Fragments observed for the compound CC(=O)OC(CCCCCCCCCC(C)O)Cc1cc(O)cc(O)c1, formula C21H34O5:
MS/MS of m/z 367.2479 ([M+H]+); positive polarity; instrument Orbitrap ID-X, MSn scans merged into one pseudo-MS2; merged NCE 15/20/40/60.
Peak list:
123.044 = 100
289.217 = 85
163.075 = 42
149.060 = 35
55.054 = 15
67.054 = 13
81.070 = 9
69.070 = 7
68.997 = 7
107.049 = 6
95.049 = 6
137.060 = 6
77.039 = 6
83.085 = 5
55.018 = 5
177.091 = 5
95.085 = 5
121.065 = 5
